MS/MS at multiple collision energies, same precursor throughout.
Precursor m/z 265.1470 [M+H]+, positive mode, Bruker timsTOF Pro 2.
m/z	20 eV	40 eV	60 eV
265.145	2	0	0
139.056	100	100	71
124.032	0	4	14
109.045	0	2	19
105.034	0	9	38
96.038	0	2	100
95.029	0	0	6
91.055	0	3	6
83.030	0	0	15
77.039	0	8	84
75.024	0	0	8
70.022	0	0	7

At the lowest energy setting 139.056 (C8H8FO+) is the base peak; at the highest, 96.038 (C6H5F+) is.
Formula	C13H17FN4O
Smiles	COc1ccc(CN(C)Cc2cn(C)nn2)cc1F
